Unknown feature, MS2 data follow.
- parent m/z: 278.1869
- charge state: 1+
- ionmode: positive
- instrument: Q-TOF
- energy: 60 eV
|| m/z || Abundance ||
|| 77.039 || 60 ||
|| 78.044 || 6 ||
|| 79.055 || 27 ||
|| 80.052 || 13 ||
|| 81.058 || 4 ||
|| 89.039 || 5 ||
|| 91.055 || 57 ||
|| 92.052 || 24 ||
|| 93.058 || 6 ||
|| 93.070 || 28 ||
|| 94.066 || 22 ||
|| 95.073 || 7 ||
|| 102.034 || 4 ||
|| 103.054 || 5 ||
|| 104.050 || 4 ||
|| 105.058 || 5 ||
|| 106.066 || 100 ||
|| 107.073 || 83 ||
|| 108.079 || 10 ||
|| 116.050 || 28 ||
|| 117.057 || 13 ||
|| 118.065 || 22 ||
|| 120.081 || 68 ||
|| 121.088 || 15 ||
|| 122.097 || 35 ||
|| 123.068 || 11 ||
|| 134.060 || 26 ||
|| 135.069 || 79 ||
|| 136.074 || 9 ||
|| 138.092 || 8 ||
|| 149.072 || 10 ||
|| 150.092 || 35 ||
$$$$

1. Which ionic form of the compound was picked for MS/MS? [M+H]+
2. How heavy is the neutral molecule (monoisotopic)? 277.1790
3. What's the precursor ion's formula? C15H24N3O2+
4. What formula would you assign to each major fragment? 135.069 C8H9NO+, 107.073 C7H9N+, 106.066 C7H8N+
5. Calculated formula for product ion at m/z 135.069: C8H9NO+
6. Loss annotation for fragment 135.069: C7H15N2O
7. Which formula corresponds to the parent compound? C15H23N3O2
8. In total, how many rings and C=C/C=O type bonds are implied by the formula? 6
9. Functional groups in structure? methoxy; urea; pyridine
10. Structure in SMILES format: COc1nc(C)cc(C)c1CNC(=O)NC1CCCC1
11. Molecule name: 3-cyclopentyl-1-[(2-methoxy-4,6-dimethylpyridin-3-yl)methyl]urea
